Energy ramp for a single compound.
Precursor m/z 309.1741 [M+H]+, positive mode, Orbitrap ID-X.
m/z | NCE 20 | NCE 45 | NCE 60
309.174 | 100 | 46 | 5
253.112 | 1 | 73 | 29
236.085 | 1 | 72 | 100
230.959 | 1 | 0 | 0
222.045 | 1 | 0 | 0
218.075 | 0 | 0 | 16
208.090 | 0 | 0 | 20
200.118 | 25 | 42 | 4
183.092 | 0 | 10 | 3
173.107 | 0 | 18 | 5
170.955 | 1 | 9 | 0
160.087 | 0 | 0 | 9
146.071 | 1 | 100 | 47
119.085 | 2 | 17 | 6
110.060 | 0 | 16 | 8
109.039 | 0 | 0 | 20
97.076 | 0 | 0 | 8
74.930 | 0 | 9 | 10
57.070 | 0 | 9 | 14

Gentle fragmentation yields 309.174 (C15H25N4OS+) as the main ion, while stronger fragmentation makes 236.085 (C11H14N3OS+) the main ion.
Q: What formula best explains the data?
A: C15H24N4OS
Q: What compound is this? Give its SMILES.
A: CSc1nc(C)cc(N2CCC(C(=O)NC(C)(C)C)C2)n1
Q: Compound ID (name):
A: N-tert-butyl-1-[6-methyl-2-(methylsulfanyl)pyrimidin-4-yl]pyrrolidine-3-carboxamide
